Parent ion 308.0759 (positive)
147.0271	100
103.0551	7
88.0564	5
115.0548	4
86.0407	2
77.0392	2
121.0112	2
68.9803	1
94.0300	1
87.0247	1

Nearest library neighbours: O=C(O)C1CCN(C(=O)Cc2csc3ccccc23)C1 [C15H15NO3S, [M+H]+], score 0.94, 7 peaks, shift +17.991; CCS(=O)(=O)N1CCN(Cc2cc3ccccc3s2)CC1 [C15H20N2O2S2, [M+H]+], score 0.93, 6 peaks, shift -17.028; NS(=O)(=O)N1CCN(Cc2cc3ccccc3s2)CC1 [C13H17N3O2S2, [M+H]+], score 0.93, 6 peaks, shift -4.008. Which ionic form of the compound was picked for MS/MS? [M+H]+. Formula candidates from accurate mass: C10H9F4N5O2 (-2.0 ppm), C15H14FNO3S (+2.5 ppm), C15H11F2NO4 (+9.8 ppm); 58 CHNOPSFCl formulas within 10 ppm. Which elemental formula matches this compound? C15H14FNO3S. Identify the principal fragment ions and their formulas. 115.0548 C6H8FO+, 103.0551 C5H8FO+, 88.0564 C4H7FN+. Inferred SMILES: O=C(Cc1csc2ccccc12)N1CCC(F)(C(=O)O)C1. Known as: 1-[2-(1-benzothiophen-3-yl)acetyl]-3-fluoropyrrolidine-3-carboxylic acid. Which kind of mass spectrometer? Bruker timsTOF Pro 2. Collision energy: 60 eV. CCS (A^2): 169.9.
